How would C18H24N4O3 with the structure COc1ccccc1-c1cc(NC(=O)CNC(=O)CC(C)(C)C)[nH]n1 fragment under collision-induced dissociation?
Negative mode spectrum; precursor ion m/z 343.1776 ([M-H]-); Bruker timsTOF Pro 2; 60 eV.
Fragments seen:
Dominant (> 30 %): m/z 173.060; 200.047 [C10H6N3O2-]
Intermediate (5–30 %): m/z 119.052; 144.046 [C9H6NO-]; 188.082 [C10H10N3O-]
CCS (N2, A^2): 201.3
